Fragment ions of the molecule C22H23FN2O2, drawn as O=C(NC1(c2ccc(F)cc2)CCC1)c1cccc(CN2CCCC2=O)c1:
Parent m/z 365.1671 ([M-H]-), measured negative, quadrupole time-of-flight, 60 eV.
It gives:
strong (>30%): 84.0458
medium (5-30%): 133.0643 174.0933
weak (<5%): 119.0311
Collision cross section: 197.0
